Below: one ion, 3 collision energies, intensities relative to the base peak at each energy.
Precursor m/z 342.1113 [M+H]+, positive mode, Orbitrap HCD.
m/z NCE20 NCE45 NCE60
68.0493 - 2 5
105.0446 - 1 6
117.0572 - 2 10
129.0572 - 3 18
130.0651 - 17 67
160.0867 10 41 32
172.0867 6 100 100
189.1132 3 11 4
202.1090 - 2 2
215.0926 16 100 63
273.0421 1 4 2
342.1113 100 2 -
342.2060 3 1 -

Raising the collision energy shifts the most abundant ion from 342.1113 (C17H17ClN5O+) to 172.0867 (C10H10N3+).
{"fragments": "215.0926 C11H11N4O+; 189.1132 C10H13N4+; 172.0867 C10H10N3+; 160.0867 C9H10N3+", "formula": "C17H16ClN5O", "smiles": "Cn1nc(-c2ccccn2)cc1CNC(=O)Nc1ccccc1Cl"}
